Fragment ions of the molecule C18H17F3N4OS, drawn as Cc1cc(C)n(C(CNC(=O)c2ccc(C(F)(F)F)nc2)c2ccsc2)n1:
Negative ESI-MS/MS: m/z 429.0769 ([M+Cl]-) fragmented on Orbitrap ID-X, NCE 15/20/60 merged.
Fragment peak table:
Tall, > 30 %: 95.0608 146.0214 393.1002 429.0771
Medium, 5–30 %: 41.9980 150.0010
Short, ≤ 5 %: 122.0063 191.0641 297.0306
